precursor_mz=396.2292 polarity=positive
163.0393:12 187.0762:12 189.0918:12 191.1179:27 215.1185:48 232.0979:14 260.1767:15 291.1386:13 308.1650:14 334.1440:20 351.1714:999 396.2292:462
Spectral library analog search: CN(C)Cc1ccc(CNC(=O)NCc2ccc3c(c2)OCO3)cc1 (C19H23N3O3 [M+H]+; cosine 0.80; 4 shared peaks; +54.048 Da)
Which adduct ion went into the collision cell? [M+H]+
Elemental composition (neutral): C23H29N3O3
Precursor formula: C23H30N3O3+
Neutral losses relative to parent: C2H7N (dimethylamine or ethylamine) to 351.1714
Please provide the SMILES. CN(C)Cc1ccc(CNC(=O)N2CCCC2c2cccc3c2OCCO3)cc1
Instrument: Bruker timsTOF Pro 2
CE: 20 eV
Collision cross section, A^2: 186.3
